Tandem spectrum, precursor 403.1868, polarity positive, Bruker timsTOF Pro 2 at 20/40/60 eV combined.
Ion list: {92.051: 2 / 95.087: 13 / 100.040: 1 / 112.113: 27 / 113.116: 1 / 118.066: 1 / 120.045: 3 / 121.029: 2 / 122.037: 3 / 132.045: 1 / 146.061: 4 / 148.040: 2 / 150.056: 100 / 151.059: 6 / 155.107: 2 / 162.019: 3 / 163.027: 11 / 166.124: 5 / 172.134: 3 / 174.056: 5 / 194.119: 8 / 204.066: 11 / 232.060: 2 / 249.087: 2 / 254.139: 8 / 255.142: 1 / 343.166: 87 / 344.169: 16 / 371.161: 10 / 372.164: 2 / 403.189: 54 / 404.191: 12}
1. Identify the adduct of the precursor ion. [M+H]+
2. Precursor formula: C21H27N2O6+
3. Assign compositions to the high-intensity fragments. 343.166 C19H23N2O4+; 150.056 C8H8NO2+; 112.113 C7H14N+
4. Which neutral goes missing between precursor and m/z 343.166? C2H4O2
5. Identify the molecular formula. C21H26N2O6
6. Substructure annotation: ester; amide; lactam; methoxy; benzene ring
7. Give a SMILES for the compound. COC(=O)C1(NC(=O)C2CC(=O)N(c3ccc4c(c3)OCO4)C2)CCC(C)CC1
